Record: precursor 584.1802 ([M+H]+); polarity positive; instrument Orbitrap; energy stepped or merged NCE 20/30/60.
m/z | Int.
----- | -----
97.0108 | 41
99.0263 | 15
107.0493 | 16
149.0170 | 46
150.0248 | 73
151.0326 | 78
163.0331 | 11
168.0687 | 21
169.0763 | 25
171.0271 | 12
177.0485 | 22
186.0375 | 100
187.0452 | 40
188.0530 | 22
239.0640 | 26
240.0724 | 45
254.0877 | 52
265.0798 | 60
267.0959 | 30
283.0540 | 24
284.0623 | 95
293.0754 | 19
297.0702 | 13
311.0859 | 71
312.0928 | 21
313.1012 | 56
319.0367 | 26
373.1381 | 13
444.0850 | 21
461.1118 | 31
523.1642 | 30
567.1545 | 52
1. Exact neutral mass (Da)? 583.1712
2. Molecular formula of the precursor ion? C31H30N5O3S2+
3. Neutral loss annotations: H3N (ammonia) to 567.1545
4. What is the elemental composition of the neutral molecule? C31H29N5O3S2
5. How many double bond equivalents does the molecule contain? 20
6. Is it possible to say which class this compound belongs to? Tetralins
7. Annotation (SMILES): NCc1ccc(OCCCc2sc(-c3ccc4c(c3)C(=NNc3nc5ccccc5s3)CCC4)nc2C(=O)O)cc1
